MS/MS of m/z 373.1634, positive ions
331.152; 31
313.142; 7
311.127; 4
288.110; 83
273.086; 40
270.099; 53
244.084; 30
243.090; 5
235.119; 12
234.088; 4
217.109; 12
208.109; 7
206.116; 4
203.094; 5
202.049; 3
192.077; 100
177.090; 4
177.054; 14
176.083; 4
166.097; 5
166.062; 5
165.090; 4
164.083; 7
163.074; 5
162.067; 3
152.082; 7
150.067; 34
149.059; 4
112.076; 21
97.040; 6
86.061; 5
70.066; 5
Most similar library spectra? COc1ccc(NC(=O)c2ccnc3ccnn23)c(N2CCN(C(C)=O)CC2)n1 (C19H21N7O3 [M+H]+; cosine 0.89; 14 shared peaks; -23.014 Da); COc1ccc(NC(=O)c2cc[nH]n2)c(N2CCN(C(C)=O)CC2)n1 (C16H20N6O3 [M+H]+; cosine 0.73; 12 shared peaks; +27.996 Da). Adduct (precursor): [M+H]+. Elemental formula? C17H20N6O4. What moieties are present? amide, methoxy, pyridine, piperazine, pyrimidine. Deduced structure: COc1ccc(NC(=O)c2cc(O)ncn2)c(N2CCN(C(C)=O)CC2)n1. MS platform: Bruker timsTOF Pro 2. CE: 40 eV.
